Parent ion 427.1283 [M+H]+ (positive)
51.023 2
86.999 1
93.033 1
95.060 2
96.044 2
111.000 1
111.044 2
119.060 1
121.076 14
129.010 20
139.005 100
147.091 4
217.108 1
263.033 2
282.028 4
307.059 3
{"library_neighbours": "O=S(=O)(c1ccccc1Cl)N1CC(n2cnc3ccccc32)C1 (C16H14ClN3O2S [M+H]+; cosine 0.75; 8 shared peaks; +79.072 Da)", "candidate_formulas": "C20H19ClN6O3 (+0.7 ppm), C18H23F4O5P (-2.1 ppm), C19H29Cl2FO3S (+2.8 ppm), C15H19ClF4N6O2 (+3.8 ppm); 126 CHNOPSFCl formulas within 5 ppm", "formula": "C20H19ClN6O3", "smiles": "Cn1c(=O)c(C(=O)N2CCN(c3ccccn3)CC2)nn(-c2ccc(Cl)cc2)c1=O", "instrument": "Orbitrap ID-X", "collision_energy": "NCE 60"}
